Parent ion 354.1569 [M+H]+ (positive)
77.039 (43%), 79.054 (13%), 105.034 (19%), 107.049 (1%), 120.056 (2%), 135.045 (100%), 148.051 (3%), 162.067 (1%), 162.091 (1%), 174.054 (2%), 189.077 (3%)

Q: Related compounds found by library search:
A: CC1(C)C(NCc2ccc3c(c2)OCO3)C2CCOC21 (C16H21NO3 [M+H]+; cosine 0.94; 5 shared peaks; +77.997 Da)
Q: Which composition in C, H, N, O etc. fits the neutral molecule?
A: C18H19N5O3
Q: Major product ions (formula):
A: 135.045 C8H7O2+; 105.034 C7H5O+; 77.039 C6H5+
Q: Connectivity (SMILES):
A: CN(Cc1ccc2c(c1)OCO2)C(=O)c1cn(C)nc1-c1cnn(C)c1
Q: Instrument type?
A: Bruker timsTOF Pro 2
Q: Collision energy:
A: 60 eV
Q: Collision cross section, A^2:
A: 187.8
